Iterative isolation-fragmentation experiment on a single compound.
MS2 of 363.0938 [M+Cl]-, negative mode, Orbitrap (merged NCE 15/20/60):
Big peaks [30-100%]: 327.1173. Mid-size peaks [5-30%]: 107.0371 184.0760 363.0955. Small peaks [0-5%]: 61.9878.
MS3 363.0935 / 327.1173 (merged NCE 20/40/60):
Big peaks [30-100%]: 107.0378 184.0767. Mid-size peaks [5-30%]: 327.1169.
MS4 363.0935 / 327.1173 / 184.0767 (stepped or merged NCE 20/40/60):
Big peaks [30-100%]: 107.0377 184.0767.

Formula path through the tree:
C18H20ClN2O2S-, minus ClH gives C18H19N2O2S-, minus C6H9NOS gives C12H10NO-
1. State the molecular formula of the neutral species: C18H20N2O2S
2. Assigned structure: S=C(NCC1CCCO1)Nc1ccc(Oc2ccccc2)cc1
